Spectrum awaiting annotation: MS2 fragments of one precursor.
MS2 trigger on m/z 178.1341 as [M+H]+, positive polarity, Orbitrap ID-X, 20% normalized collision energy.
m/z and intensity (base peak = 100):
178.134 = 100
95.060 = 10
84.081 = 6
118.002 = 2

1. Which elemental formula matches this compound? C10H15N3
2. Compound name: Modaline
3. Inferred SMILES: Cc1nccnc1N1CCCCC1
